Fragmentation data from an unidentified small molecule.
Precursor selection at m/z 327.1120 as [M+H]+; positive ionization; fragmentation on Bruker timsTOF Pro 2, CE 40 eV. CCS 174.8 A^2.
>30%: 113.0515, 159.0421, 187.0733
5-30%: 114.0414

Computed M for [M+H]+: 327.1120 - 1.0073 = 326.1047
Taking C16H14F4N2O from the 63 candidates at 10 ppm (+1.5 ppm error, RDBE 9).
Taking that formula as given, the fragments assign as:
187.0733 C10H10F3+, loss of C6H5FN2O
113.0515 C5H6FN2+, loss of C11H9F3O
Fragments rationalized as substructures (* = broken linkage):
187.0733 *C(C)(C)c1cccc(C(F)(F)F)c1
113.0515 *Nc1ccncc1F
Answer: C16H14F4N2O, c1(F)cnccc1NC(=O)C(C)(C)c1cccc(C(F)(F)F)c1
